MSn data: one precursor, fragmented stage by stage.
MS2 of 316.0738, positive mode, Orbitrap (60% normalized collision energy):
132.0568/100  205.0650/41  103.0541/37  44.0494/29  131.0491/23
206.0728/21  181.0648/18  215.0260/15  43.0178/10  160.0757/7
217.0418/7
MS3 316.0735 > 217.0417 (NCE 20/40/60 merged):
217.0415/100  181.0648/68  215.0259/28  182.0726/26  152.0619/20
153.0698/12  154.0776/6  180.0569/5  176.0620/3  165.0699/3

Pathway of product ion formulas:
C17H15ClNO3+ -(C4H5NO2)-> C13H10ClO+
Adduct: [M+H]+
Formula: C17H14ClNO3
Smiles: CN1CC(O)=C(c2ccccc2Oc2ccc(Cl)cc2)C1=O
